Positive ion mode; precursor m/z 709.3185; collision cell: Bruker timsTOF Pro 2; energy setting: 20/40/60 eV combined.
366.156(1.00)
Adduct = [2M+Na]+
Formula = C17H21N5O3
